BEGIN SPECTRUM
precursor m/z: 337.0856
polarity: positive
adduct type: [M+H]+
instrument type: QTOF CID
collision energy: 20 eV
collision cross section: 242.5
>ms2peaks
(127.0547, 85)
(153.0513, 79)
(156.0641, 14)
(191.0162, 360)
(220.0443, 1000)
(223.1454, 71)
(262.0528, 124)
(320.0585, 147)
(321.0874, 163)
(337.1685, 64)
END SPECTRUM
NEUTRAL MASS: 336.0780
PRECURSOR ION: C15H17N2O5S+
FRAGMENTS: 320.0585 C15H14NO5S+, 262.0528 C13H12NO3S+, 220.0443 C11H10NO2S+, 191.0162 C10H7O2S+, 127.0547 C10H7+
NEUTRAL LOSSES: H3N (ammonia) to 320.0585
FORMULA: C15H16N2O5S
RDBE: 9
GROUPS: ester; amide; sulfonamide; benzene ring
SMILES: NC(=O)COC(=O)CCNS(=O)(=O)c1ccc2ccccc2c1
